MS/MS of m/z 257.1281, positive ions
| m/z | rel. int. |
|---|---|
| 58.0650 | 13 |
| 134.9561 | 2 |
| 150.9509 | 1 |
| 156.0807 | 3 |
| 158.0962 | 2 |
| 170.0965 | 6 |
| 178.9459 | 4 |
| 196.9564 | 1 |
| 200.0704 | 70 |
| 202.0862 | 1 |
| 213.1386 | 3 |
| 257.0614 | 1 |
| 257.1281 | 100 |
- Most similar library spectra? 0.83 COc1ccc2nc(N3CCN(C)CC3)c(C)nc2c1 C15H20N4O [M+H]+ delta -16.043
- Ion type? [M+H]+
- Possible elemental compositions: C15H16N2O2 (-1.4 ppm), C10H17ClN6 (+2.0 ppm), C7H18ClFN6O (-2.5 ppm); 9 CHNOPSFCl formulas within 5 ppm
- Which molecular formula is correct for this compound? C15H16N2O2
- For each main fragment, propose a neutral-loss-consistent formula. 200.0704 C12H10NO2+; 170.0965 C12H12N+; 58.0650 C3H8N+
- Structure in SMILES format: CCN1CCc2nc3ccccc3c(C(=O)O)c2C1
- Instrument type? Orbitrap ID-X
- CE: NCE 20
